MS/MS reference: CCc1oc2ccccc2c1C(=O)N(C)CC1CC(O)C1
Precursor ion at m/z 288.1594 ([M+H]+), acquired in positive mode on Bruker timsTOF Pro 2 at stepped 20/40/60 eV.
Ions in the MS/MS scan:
# Peak m/z	norm. int.	assignment
173.060	100	C11H9O2+
270.149	11	C17H20NO2+
288.160	9	C17H22NO3+
115.055	7	C9H7+
117.071	6	C9H9+
130.042	5	C9H6O+
102.047	4	C8H6+
158.037	4	C10H6O2+
CCS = 167.4
